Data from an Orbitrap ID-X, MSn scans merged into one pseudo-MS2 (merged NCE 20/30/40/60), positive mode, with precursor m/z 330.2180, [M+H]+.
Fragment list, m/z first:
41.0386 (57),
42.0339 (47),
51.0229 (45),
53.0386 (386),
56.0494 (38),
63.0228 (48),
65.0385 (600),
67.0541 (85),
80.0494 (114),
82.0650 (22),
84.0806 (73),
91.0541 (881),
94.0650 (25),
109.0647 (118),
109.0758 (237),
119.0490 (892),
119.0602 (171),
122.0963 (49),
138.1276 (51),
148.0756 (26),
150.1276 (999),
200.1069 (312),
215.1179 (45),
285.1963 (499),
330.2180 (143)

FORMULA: C19H27N3O2
SMILES: Cc1ccc(C(=O)N2CCC(C(N)=O)(N3CCCCC3)CC2)cc1
